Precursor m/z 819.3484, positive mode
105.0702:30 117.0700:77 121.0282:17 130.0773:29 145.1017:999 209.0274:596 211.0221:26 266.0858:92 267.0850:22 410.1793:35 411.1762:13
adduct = [2M+H]+
neutral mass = 409.1712
formula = C24H27NO3S
precursor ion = C48H55N2O6S2+
fragments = 266.0858 C13H16NO3S+, 209.0274 C10H9O3S+, 145.1017 C11H13+
groups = amide, sulfone, benzene ring
smiles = Cc1ccccc1C1CC(N(C(=O)c2ccc(S(=O)(=O)C3CC3)cc2)C2CC2)C1
instrument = Bruker timsTOF Pro 2
collision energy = 60 eV
ccs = 287.1
